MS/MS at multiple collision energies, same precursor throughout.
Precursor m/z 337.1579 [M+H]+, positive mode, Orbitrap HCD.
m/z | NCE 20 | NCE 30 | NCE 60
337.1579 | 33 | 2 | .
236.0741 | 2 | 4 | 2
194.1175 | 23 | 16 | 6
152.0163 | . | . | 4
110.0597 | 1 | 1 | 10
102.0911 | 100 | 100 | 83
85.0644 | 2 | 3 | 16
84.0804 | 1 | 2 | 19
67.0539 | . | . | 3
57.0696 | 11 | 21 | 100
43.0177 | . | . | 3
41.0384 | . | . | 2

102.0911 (C5H12NO+) dominates at low energy and 57.0696 (C4H9+) at high energy.
So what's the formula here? C17H24N2O3S
Can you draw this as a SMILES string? O1CCCC1COc1ccc(NC(=S)NC(=O)C(C)(C)C)cc1
Any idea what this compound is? 2,2-dimethyl-N-{[4-(tetrahydrofuran-2-ylmethoxy)phenyl]carbamothioyl}propanamide
